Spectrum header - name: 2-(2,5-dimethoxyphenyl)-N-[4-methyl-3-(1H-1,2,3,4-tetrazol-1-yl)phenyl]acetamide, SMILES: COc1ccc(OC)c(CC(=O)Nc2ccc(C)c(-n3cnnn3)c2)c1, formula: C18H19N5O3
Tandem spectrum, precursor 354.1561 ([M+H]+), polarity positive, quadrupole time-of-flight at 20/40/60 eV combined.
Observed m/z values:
77.0394; 12
78.0472; 6
91.0550; 28
106.0420; 3
106.0655; 3
107.0737; 5
121.0654; 57
123.0812; 8
131.0613; 2
133.0642; 4
148.0875; 29
151.0758; 100
CCS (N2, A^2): 262.4
